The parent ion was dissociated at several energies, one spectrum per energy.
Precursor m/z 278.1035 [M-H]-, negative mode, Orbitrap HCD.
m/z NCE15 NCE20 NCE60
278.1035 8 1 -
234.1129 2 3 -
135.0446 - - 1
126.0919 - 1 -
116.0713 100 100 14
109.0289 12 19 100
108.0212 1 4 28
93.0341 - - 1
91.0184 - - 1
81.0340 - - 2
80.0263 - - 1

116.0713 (C5H10NO2-) rules the low-energy spectrum, and 109.0289 (C6H5O2-) rules the high-energy one.
Elemental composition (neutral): C14H17NO5
Write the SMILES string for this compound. CCCN(CC(=O)O)C(=O)C1COc2ccccc2O1
